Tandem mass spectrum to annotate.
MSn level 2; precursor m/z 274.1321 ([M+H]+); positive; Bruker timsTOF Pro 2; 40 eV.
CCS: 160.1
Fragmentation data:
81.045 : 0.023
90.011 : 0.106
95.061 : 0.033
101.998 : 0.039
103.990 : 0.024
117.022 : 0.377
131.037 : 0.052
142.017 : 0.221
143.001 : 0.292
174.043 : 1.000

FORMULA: C12H20ClN3O2
GROUPS: alcohol, methoxy, aniline nitrogen, pyrimidine, aryl chloride
SMILES: COc1ncc(Cl)c(N(C)C(CO)CC(C)C)n1
